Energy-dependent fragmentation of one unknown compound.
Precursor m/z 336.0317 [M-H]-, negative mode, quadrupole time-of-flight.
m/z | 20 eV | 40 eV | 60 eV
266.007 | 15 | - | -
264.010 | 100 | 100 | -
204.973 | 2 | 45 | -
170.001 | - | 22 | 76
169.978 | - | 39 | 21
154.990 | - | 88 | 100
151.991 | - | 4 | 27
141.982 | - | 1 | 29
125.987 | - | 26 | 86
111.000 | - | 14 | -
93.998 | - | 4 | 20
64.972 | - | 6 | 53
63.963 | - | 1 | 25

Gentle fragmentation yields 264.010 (C9H11ClNO4S-) as the main ion, while stronger fragmentation makes 154.990 (C7H4ClO2-) the main ion.
Q: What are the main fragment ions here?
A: 264.010 C9H11ClNO4S-; 204.973 C7H6ClO3S-; 154.990 C7H4ClO2-; 111.000 C6H4Cl-; 93.998 CH4NO2S-; 64.972 HO2S-; 63.963 O2S-
Q: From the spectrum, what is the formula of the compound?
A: C12H16ClNO6S
Q: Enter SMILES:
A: COc1cc(OC)c(S(=O)(=O)N(C)CCC(=O)O)cc1Cl
Q: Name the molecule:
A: 3-(N-methyl-5-chloro-2,4-dimethoxybenzenesulfonamido)propanoic acid
